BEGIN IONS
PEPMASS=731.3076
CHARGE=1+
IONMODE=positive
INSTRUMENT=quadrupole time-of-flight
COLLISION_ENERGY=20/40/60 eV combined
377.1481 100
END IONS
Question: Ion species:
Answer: [2M+Na]+
Question: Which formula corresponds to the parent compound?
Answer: C20H22N2O4
